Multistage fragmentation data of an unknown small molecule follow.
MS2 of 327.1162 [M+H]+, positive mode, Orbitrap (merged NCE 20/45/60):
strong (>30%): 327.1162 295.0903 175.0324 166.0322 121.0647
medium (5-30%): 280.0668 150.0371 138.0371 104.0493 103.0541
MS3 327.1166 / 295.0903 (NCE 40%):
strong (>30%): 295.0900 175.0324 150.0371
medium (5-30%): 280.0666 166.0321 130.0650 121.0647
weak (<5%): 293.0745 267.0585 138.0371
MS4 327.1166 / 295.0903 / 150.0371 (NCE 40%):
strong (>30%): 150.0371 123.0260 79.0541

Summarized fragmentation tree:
C18H19N2O2S+, minus CH4O gives C17H15N2OS+
1. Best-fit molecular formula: C18H18N2O2S
2. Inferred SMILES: COCCc1ccc(Oc2ncnc3sc4c(c23)CCC4)cc1
